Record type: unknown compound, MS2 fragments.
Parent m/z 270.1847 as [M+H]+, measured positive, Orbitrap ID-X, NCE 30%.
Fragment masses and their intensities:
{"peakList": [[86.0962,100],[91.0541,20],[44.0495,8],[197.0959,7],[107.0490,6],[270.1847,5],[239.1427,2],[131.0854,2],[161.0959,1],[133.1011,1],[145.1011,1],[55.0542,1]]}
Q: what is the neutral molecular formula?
C18H23NO
Deduced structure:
c1cccc(Cc2ccccc2)c1OCCCCNC
Give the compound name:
Bifemelane
